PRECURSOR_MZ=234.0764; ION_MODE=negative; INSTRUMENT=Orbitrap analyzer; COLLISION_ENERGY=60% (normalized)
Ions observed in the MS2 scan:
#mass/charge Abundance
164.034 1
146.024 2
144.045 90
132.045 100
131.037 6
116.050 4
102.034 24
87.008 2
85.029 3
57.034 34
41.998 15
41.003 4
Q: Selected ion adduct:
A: [M-H]-
Q: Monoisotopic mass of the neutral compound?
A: 235.0845
Q: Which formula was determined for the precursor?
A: C12H12NO4-
Q: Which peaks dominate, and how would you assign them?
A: 144.045 C9H6NO-; 132.045 C8H6NO-; 102.034 C7H4N-; 57.034 C3H5O-; 41.998 CNO-
Q: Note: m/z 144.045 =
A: C9H6NO-
Q: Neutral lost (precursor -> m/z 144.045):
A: C3H6O3
Q: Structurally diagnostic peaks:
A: 41.998 = cyanate
Q: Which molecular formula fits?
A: C12H13NO4
Q: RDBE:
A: 7
Q: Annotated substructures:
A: carboxylic acid, lactam, alcohol, benzene ring
Q: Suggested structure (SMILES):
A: CC(O)(CN1Cc2ccccc2C1=O)C(=O)O
